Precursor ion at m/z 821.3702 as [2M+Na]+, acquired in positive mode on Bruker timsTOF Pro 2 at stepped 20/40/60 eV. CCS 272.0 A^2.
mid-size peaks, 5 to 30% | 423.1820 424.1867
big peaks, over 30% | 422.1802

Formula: C20H25N5O4
Precursor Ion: C40H50N10NaO8+
